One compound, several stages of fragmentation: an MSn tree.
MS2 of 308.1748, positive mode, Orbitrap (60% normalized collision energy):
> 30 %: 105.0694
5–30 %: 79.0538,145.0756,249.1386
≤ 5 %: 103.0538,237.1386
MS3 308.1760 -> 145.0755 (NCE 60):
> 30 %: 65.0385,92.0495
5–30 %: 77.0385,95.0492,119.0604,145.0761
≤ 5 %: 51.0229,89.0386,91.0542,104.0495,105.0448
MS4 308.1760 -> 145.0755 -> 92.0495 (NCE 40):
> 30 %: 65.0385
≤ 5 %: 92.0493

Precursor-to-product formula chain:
C19H22N3O+ -(C10H13NO)-> C9H9N2+ -(C3H3N)-> C6H6N+
ADDUCT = [M+H]+
FORMULA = C19H21N3O
SMILES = n1c(CCNC(C)=O)n(CCc2ccccc2)c2ccccc12
